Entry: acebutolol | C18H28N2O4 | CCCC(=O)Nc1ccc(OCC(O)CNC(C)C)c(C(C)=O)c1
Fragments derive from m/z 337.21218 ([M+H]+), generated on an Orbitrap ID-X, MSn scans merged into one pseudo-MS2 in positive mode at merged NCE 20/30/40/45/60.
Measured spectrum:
56.04943 / 413 (C3H6N+)
72.08059 / 218 (C4H10N+)
74.05993 / 218 (C3H8NO+)
98.09628 / 204 (C6H12N+)
103.05421 / 32 (C8H7+)
116.10690 / 1000 (C6H14NO+)
120.08076 / 82 (C8H10N+)
148.07569 / 117 (C9H10NO+)
218.11779 / 129 (C13H16NO2+)
260.12812 / 79 (C15H18NO3+)
319.20179 / 107 (C18H27N2O3+)
337.21236 / 619 (C18H29N2O4+)
